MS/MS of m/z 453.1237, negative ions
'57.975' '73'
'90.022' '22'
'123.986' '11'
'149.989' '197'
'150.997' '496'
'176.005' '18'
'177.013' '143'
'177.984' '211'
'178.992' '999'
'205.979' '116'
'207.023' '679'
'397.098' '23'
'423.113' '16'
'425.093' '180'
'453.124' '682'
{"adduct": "[M-H]-", "formula": "C22H22N4O5S", "smiles": "Cn1ccc(C(=O)N2CCCCC2C(=O)Nc2nc3cc4c(cc3s2)OCCO4)cc1=O", "instrument": "Orbitrap ID-X", "collision_energy": "merged NCE 20/45/60"}
